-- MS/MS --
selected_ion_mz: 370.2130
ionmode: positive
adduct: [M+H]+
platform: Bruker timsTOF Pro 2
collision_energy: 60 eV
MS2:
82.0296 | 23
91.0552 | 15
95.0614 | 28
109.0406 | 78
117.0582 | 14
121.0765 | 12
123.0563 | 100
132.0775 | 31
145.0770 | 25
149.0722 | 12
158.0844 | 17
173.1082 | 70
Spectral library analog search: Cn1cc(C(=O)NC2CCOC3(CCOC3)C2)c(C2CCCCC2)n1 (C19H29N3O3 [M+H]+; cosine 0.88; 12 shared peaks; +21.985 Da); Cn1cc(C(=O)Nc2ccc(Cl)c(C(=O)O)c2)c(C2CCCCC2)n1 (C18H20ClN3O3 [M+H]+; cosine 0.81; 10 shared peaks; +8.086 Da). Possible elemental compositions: C21H27N3O3 (+1.3 ppm), C15H29F2N3O5 (-4.9 ppm), C26H27NO (-9.6 ppm); 46 CHNOPSFCl formulas within 10 ppm. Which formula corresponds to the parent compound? C21H27N3O3. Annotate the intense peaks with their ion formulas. 173.1082 C11H13N2+; 158.0844 C10H10N2+; 145.0770 C9H9N2+; 123.0563 C6H7N2O+; 109.0406 C5H5N2O+; 95.0614 C5H7N2+; 91.0552 C7H7+; 82.0296 C4H4NO+. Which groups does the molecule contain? amide, phenol, benzene ring, morpholine, pyrazole. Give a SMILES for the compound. Cn1cc(C(=O)N2CCOC(c3cccc(O)c3)C2)c(C2CCCCC2)n1.
